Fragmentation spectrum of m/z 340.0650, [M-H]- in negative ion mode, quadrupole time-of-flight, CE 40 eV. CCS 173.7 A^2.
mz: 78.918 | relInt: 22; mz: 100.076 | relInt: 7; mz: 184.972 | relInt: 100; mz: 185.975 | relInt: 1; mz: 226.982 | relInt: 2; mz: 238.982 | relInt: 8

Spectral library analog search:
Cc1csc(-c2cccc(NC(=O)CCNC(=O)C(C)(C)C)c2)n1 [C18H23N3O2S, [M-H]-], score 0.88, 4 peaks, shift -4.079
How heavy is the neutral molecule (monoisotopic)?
341.0739
Top-ranked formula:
C14H20BrN3O2
What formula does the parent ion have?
C14H19BrN3O2-
If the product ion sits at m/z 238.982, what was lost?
C5H11NO
SMILES:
n1c(NC(=O)CCNC(=O)C(C)(C)C)ccc(Br)c1C
